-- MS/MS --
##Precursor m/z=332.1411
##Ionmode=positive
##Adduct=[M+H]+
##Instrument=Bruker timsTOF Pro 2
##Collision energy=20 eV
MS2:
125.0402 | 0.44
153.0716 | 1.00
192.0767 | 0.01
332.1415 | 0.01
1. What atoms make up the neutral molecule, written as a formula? C17H18FN3O3
2. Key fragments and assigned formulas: 153.0716 C9H10FO+; 125.0402 C7H6FO+
3. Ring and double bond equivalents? 10
4. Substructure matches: amide, benzene ring, pyrimidine, aryl fluoride
5. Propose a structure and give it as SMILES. CCOc1ccc(CNC(=O)c2cc(=O)[nH]c(C3CC3)n2)cc1F
